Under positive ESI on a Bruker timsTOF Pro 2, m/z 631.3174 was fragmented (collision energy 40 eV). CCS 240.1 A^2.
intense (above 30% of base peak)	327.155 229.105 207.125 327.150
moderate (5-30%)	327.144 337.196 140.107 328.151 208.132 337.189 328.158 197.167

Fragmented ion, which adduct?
[2M+Na]+
Monoisotopic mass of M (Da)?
304.1648
Formula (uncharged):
C14H20N6O2
Key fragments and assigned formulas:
327.155 C14H20N6NaO2+, 207.125 C10H15N4O+
Annotated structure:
CCc1noc(C(C)N2CCN(c3cnn(C)c3)C(=O)C2)n1
Name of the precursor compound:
4-[1-(3-ethyl-1,2,4-oxadiazol-5-yl)ethyl]-1-(1-methyl-1H-pyrazol-4-yl)piperazin-2-one
